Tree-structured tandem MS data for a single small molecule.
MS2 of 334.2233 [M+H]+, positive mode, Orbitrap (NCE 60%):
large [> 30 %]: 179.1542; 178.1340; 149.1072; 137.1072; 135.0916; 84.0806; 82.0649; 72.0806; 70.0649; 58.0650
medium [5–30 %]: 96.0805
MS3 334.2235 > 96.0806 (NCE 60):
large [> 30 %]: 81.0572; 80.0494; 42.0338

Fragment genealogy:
C17H28N5O2+ -(C11H18N4O2)-> C6H10N+
Q: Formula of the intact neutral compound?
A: C17H27N5O2
Q: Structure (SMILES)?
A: C1CC(C#N)CC1N1CCCN(Cc2nc(C(C)OC)no2)CC1
